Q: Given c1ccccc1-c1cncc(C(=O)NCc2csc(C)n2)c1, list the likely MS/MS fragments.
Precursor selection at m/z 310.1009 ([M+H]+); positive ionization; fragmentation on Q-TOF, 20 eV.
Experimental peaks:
112.0225 73 C5H6NS+
154.0663 6 C11H8N+
182.0610 43 C12H8NO+
292.0911 4 C17H14N3S+
310.1019 100 C17H16N3OS+
